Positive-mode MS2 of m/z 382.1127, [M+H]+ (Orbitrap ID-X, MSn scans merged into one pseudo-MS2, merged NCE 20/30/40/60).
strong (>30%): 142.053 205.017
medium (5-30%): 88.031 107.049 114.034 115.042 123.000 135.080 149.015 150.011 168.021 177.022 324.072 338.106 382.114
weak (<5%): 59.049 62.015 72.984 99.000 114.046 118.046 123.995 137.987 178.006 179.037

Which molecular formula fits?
C19H17BClN3O3
Enter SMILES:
c1c(-n2cccn2)ccc(C(=O)Nc2ccc3c(c2)B(O)OC3(C)C)c1Cl
